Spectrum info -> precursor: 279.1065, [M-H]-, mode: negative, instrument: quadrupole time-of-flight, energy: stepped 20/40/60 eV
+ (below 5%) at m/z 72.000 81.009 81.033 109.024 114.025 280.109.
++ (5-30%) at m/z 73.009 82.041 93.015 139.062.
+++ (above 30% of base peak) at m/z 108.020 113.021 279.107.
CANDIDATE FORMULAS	C13H14F2N4O (+0.7 ppm), C12H18F2O5 (+5.5 ppm), C11H20O8 (-7.3 ppm), C15H17FO4 (+9.6 ppm); 21 CHNOPSFCl formulas within 10 ppm
FORMULA	C13H14F2N4O
FRAGMENTS	139.062 C5H7N4O-; 113.021 C6H3F2-; 108.020 C4H2N3O-; 93.015 C6H2F-; 82.041 C3H4N3-
SMILES	CC(c1ccc(F)c(F)c1)N(C)C(=O)Nc1cn[nH]c1
